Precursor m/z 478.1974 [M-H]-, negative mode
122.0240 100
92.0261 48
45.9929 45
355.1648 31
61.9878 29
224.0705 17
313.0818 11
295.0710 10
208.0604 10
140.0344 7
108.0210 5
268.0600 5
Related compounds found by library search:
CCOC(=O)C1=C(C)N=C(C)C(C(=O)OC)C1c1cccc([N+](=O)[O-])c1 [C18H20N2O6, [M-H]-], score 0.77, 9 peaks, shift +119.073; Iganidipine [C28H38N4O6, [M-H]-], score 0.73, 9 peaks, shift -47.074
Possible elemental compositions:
C16H35F2N5O5S2 (-0.2 ppm), C16H27F2N9O6 (-1.2 ppm), C26H29N3O6 (-2.0 ppm), C18H31ClFN7O5 (-2.6 ppm); 114 CHNOPSFCl formulas within 5 ppm
Which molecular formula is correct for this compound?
C26H29N3O6
Main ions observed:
355.1648 C20H23N2O4-, 313.0818 C16H13N2O5-, 295.0710 C16H11N2O4-, 268.0600 C15H10NO4-, 224.0705 C14H10NO2-, 208.0604 C10H10NO4-, 122.0240 C6H4NO2-, 45.9929 NO2-
How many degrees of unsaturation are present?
14
Class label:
Pyridines and derivatives / Hydropyridines
Canonical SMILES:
COC(=O)C1=C(C)NC(C)=C(C(=O)OCCN(C)Cc2ccccc2)C1c1cccc([N+](=O)[O-])c1
What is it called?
Nicardipine
MS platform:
Orbitrap ID-X
CE:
NCE 30
